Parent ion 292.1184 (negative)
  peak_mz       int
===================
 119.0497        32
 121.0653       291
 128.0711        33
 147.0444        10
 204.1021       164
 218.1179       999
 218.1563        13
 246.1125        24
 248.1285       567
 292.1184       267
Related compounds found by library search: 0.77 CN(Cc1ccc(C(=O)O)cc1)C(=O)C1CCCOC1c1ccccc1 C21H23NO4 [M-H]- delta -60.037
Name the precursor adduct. [M-H]-
Neutral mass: 293.1263
Formula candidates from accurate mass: C15H19NO5 (-2.2 ppm), C10H19F4NO4 (+2.2 ppm), C16H20FNOS (+2.4 ppm); 10 CHNOPSFCl formulas within 5 ppm
Write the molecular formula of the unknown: C15H19NO5
Assign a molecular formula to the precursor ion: C15H18NO5-
Formula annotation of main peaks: 248.1285 C14H18NO3-; 218.1179 C13H16NO2-; 204.1021 C12H14NO2-; 128.0711 C6H10NO2-; 121.0653 C8H9O-; 119.0497 C8H7O-
Identify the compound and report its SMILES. c1(C(=O)NCC2CCCO2)cc(C(=O)O)c(OC)cc1C
MS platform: Orbitrap ID-X
Energy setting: NCE 15
